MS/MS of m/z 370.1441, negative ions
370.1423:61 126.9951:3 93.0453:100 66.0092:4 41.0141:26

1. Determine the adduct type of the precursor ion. [M-H]-
2. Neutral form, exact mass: 371.1513
3. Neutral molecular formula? C19H22ClN5O
4. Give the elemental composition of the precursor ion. C19H21ClN5O-
5. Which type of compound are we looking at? Benzenoids / Phenol ethers
6. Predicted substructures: nitrile; guanidine; benzene ring; pyridine; aryl chloride
7. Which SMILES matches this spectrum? N#CNC(=NCCCCCCOc1ccc(Cl)cc1)Nc1ccncc1
8. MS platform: Orbitrap ID-X
9. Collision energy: merged NCE 20/30/60
